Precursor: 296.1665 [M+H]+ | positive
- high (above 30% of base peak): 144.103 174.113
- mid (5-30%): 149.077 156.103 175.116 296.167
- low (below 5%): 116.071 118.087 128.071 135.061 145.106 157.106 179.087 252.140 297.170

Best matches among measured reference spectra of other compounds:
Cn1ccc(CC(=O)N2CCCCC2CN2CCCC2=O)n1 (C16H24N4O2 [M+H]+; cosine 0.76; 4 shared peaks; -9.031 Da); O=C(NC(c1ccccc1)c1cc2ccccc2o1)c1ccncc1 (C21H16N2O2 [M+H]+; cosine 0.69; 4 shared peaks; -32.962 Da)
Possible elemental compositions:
C16H22FNO3 (+2.9 ppm), C16H25NO2S (-4.7 ppm), C11H25N3O4S (+9.0 ppm); 18 CHNOPSFCl formulas within 10 ppm
Which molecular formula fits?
C16H22FNO3
Can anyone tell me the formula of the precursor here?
C16H23FNO3+
Annotated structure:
CCOC(=O)CN(C)C1CCOC(c2ccc(F)cc2)C1
Proposed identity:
ethyl 2-{[2-(4-fluorophenyl)oxan-4-yl](methyl)amino}acetate
Which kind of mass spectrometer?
Bruker timsTOF Pro 2
Which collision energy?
20 eV
Collision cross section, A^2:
170.9
